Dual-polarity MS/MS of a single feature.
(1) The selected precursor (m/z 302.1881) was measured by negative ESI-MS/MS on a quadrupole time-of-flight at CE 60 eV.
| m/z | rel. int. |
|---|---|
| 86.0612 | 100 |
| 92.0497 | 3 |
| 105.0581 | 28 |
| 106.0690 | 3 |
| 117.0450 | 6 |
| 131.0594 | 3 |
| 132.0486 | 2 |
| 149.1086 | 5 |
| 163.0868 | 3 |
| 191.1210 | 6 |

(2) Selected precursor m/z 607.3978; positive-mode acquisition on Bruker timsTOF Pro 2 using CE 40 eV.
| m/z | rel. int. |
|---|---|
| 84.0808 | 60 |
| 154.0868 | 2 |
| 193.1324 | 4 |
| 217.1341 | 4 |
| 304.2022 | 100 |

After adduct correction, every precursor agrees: 303.1954 from 302.1881 as [M-H]-; 303.1953 from 607.3978 as [2M+H]+.
Formula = C17H25N3O2
Fragments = from the [2M+H]+ precursor, 304.2022 C17H26N3O2+; 217.1341 C13H17N2O+; 193.1324 C11H17N2O+; 84.0808 C5H10N+
Smiles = CCN(Cc1cccc(NC(=O)C2CCCCN2)c1)C(C)=O
